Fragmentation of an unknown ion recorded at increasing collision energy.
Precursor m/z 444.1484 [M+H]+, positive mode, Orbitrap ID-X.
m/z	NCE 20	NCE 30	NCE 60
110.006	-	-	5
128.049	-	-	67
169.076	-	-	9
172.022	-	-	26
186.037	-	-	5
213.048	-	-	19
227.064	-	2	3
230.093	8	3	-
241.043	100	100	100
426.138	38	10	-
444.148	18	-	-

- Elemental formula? C24H21N5O2S
- What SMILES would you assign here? Cc1nn(-c2ccccc2)c2sc(C(=O)Nc3c(C)n(C)n(-c4ccccc4)c3=O)cc12
